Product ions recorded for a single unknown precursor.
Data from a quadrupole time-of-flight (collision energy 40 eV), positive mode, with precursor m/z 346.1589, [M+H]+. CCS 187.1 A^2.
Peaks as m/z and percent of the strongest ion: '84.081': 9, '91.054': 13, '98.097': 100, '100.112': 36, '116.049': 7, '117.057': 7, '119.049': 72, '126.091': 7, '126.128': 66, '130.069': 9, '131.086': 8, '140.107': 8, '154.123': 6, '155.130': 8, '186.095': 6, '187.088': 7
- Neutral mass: 345.1511
- Report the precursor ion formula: C18H24N3O2S+
- Base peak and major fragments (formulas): 155.130 C9H17NO+, 130.069 C6H12NS+, 126.128 C8H16N+, 119.049 C8H7O+, 100.112 C6H14N+, 98.097 C6H12N+, 91.054 C7H7+, 84.081 C5H10N+
- Composition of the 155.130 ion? C9H17NO+
- What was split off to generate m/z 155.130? C9H7N2OS
- Any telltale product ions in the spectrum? 84.081 = tetrahydropyridinium (piperidine type)
- State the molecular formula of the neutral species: C18H23N3O2S
- RDBE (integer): 9
- Functional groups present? amide, thioether, benzene ring, piperidine
- Enter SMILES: Cc1ccccc1-c1nnc(SC(C)C(=O)N2CCC(C)CC2)o1
